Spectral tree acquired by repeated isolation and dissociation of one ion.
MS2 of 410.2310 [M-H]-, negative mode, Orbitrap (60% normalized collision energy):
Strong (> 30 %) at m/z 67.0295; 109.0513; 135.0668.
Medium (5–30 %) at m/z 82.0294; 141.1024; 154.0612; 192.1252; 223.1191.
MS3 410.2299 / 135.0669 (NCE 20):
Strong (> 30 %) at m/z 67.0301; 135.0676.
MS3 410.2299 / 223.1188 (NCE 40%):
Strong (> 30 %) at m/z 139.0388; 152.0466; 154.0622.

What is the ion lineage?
C21H28N7O2-, minus C15H21N3O2 gives C6H7N4-
Formula: C21H29N7O2
Smiles: CC(C)NC(=O)CN1CCN(c2ncc(C(=O)NCc3ccccc3)c(N)n2)CC1
Name: 4-AMINO-N-BENZYL-2-(4-{[(PROPAN-2-YL)CARBAMOYL]METHYL}PIPERAZIN-1-YL)PYRIMIDINE-5-CARBOXAMIDE
